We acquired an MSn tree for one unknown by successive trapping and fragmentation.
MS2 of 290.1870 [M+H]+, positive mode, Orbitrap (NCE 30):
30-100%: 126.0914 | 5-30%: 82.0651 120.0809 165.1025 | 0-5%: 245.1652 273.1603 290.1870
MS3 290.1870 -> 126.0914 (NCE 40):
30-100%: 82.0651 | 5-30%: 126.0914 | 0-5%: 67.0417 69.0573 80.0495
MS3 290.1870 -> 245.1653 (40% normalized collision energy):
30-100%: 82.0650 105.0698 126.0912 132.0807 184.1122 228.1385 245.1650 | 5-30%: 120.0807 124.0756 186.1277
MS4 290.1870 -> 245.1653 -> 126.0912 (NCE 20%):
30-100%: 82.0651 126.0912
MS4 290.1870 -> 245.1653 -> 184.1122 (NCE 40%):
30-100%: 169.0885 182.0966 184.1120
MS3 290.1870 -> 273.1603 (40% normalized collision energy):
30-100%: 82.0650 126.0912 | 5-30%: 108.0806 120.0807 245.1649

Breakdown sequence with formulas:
C16H24N3O2+ -(C9H12N2O)-> C7H12NO+
C16H24N3O2+ -(CH3NO)-> C15H21N2O+ -(C8H9N)-> C7H12NO+
C16H24N3O2+ -(CH3NO)-> C15H21N2O+ -(C2H7NO)-> C13H14N+
C16H24N3O2+ -(H3N)-> C16H21N2O2+
Molecular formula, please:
C16H23N3O2
Annotation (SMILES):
c1ccccc1CC(NC(=O)CCC1CCNC1)C(N)=O
Name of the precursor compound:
3-phenyl-2-[3-(pyrrolidin-3-yl)propanamido]propanamide
